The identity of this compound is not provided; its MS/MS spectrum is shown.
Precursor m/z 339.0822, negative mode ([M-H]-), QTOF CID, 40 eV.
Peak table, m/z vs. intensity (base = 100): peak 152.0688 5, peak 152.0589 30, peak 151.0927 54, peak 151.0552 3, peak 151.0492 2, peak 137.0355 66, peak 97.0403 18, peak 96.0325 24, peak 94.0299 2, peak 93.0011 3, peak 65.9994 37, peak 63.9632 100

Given [M-H]-, one obtains M = 339.0822 + 1.0073 = 340.0895 Da.
93 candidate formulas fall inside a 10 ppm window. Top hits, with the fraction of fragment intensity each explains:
C15H17FN2O4S +0.5 ppm, 100%
C10H18ClFN6O2S +3.0 ppm, 100%
C9H21N6O2PS2 -3.0 ppm, 100%
Tied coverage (C15H17FN2O4S / C9H21N6O2PS2). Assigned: C15H17FN2O4S | +0.5 ppm | RDBE 8
The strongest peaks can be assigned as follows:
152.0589 C7H8N2O2-, loss of C8H8FO2S
137.0355 C6H5N2O2-, loss of C9H11FO2S
97.0403 C4H5N2O-, loss of C11H11FO3S
96.0325 C4H4N2O-, loss of C11H12FO3S
63.9632 O2S-, loss of C15H16FN2O2
Compound: Cc1cc(NC(=O)C(C)S(=O)(=O)C(C)c2ccc(F)cc2)on1; Formula: C15H17FN2O4S
